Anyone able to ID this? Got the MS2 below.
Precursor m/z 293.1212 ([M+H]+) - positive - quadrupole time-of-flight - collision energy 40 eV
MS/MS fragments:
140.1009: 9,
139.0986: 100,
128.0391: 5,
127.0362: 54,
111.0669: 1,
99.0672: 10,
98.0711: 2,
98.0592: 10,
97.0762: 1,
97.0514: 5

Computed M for [M+H]+: 293.1212 - 1.0073 = 292.1139
formula_candidates=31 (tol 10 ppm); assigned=C14H14F2N4O; error=+1.2 ppm; rdbe=9
With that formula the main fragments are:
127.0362 C7H5F2+, loss of C7H10N4O
99.0672 C3H7N4+, loss of C11H8F2O
97.0514 C3H5N4+, loss of C11H10F2O
Spectrum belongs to N-(4-cyclopropyl-5-methyl-4H-1,2,4-triazol-3-yl)-2-(2,4-difluorophenyl)acetamide (C14H14F2N4O); structure given as Fc1cc(F)ccc1CC(=O)Nc1nnc(C)n1C1CC1.
